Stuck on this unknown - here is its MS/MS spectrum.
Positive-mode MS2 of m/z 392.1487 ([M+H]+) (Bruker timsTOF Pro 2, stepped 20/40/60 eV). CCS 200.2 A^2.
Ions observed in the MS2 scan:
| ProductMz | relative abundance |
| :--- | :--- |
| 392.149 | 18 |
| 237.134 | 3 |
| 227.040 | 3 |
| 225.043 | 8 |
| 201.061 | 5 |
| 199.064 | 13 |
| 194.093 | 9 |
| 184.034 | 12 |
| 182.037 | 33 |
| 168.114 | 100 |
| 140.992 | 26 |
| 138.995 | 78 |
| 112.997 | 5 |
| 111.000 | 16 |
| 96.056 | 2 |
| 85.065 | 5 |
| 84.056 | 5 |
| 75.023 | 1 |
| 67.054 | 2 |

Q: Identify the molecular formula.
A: C18H22ClN5O3
Q: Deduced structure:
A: O=C(NCCNC(=O)c1ccc(Cl)cc1)Nc1cnn(CC2CCCO2)c1
Q: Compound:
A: 4-chloro-N-{2-[({1-[(oxolan-2-yl)methyl]-1H-pyrazol-4-yl}carbamoyl)amino]ethyl}benzamide
